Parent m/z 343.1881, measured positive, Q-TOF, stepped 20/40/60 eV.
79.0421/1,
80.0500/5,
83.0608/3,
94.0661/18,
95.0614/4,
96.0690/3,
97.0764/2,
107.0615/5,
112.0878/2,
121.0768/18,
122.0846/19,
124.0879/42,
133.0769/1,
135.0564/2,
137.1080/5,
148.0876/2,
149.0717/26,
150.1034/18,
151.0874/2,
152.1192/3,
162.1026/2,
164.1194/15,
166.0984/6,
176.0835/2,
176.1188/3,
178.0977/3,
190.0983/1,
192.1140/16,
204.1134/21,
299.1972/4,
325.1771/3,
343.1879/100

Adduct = [M+H]+
Candidate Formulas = C14H31FN2O2S2 (-0.8 ppm), C17H22N6O2 (+1.2 ppm), C17H30N2OS2 (+2.5 ppm), C22H24F2O (+3.8 ppm), C16H26N2O6 (+5.1 ppm); 44 CHNOPSFCl formulas within 10 ppm
Formula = C17H22N6O2
Precursor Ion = C17H23N6O2+
Rdbe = 10
Name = N-[1-(1,3-dimethyl-1H-pyrazol-5-yl)-2-oxopyrrolidin-3-yl]-2-(dimethylamino)pyridine-4-carboxamide
Smiles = Cc1cc(N2CCC(NC(=O)c3ccnc(N(C)C)c3)C2=O)n(C)n1
